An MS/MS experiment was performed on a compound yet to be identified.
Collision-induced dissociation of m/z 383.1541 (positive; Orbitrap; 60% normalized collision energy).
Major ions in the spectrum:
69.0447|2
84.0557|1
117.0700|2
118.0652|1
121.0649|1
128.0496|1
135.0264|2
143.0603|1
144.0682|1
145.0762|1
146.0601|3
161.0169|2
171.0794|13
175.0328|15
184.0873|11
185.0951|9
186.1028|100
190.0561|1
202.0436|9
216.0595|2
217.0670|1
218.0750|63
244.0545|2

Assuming [M+H]+, subtracting the adduct gives 383.1541 - 1.0073 = 382.1468 Da for the neutral.
Taking C20H22N4O2S from the 56 candidates at 5 ppm (+1.2 ppm error, RDBE 12).
Assign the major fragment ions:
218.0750 C11H12N3S+, loss of C9H11NO2
202.0436 C10H8N3S+, loss of C10H15NO2
186.1028 C11H12N3+, loss of C9H11NO2S
184.0873 C11H10N3+, loss of C9H13NO2S
Cleaved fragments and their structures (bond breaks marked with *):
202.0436 *Sc1nnc(*)n1-c1ccccc1CC
186.1028 *Cc1nnc(*)n1-c1ccccc1CC
184.0873 *Cc1nnc(*)n1-c1ccccc1CC
The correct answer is A2ti-1, C20H22N4O2S, SMILES CCc1ccccc1-n1c(COc2ccccc2C)nnc1SCC(N)=O.
